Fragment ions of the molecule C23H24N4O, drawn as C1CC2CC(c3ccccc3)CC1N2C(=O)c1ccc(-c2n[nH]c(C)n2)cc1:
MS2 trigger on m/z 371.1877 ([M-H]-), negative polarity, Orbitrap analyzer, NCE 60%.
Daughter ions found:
30-100%: 157.0638	371.1872. 5-30%: 160.0510	315.1245	343.1561	171.0794	158.0717. 0-5%: 302.1567.
